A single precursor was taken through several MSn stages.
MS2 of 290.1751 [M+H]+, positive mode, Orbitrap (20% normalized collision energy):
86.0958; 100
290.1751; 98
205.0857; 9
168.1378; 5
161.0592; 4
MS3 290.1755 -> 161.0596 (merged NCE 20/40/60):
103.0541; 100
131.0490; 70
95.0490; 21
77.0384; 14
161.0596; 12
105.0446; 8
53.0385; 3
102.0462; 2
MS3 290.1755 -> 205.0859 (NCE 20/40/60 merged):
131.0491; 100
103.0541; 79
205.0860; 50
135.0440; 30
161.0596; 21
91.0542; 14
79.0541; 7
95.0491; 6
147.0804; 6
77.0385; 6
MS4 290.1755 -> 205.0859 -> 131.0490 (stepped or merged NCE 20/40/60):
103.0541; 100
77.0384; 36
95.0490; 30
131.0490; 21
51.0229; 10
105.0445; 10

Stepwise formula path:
C17H24NO3+ -(C7H15NO)-> C10H9O2+
C17H24NO3+ -(C5H11N)-> C12H13O3+ -(C3H6O2)-> C9H7O+
Elemental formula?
C17H23NO3
Superclass/class:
Organoheterocyclic compounds > Benzodioxoles
What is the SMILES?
O=C(CCCCc1ccc2c(c1)OCO2)N1CCCCC1
Compound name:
Tetrahydropiperine
